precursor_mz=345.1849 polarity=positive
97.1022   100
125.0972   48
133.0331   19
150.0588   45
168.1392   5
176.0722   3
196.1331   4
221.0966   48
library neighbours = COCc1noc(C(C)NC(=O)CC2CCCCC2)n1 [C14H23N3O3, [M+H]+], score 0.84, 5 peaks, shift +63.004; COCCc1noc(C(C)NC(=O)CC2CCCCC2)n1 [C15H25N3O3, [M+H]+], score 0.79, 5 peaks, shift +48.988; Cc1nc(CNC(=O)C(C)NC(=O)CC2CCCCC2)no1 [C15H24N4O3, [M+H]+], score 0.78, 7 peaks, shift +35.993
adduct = [M+H]+
candidate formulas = C16H28N2O4S (+1.9 ppm), C12H21F5N6 (+8.2 ppm), C13H24N6O5 (-9.3 ppm), C9H20F4N10 (-9.4 ppm); 51 CHNOPSFCl formulas within 10 ppm
formula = C16H28N2O4S
fragments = 196.1331 C11H18NO2+, 176.0722 C10H10NO2+, 168.1392 C10H18NO+, 150.0588 C5H12NO2S+, 133.0331 C5H9O2S+, 125.0972 C8H13O+, 97.1022 C7H13+
smiles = CC(NC(=O)CC1CCCCC1)C(=O)NCC1CCS(=O)(=O)C1
instrument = Bruker timsTOF Pro 2
collision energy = 40 eV
ccs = 186.1
